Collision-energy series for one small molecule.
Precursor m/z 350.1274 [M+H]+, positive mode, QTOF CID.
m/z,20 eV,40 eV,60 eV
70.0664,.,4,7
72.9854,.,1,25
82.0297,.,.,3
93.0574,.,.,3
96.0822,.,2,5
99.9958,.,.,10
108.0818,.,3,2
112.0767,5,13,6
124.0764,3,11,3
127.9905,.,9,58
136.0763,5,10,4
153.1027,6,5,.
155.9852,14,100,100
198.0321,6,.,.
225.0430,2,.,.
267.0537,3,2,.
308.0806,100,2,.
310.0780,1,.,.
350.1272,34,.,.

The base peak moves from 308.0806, C14H15ClN3O3+, at the lowest energy to 155.9852, C6H3ClNO2+, at the highest.
Question: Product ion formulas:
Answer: 308.0806 C14H15ClN3O3+, 155.9852 C6H3ClNO2+, 136.0763 C8H10NO+, 127.9905 C5H3ClNO+, 124.0764 C7H10NO+, 112.0767 C6H10NO+
Question: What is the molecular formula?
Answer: C17H20ClN3O3
Question: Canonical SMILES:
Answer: C1CC(c2cc(C)no2)N(C(=O)c2cnc(OC(C)C)c(Cl)c2)C1
Question: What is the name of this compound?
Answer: 3-chloro-5-[2-(3-methyl-1,2-oxazol-5-yl)pyrrolidine-1-carbonyl]-2-(propan-2-yloxy)pyridine
